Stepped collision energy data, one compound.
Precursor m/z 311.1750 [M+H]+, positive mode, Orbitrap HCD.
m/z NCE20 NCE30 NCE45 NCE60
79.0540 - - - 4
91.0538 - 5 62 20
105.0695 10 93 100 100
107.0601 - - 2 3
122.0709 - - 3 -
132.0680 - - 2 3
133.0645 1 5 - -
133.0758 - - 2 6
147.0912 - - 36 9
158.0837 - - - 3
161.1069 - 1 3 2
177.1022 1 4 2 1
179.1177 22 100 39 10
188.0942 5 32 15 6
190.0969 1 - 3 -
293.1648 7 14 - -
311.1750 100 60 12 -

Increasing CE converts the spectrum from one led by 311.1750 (C19H23N2O2+) to one led by 105.0695 (C8H9+).
FRAGMENTS: 293.1648 C19H21N2O+; 188.0942 C11H12N2O+; 179.1177 C10H15N2O+; 147.0912 C9H11N2+; 105.0695 C8H9+; 91.0538 C7H7+
FORMULA: C19H22N2O2
SMILES: O=C(CCc1ccccc1)Nc1ccccc1N1CCOCC1
NAME: N-(2-morpholin-4-ylphenyl)-3-phenylpropanamide
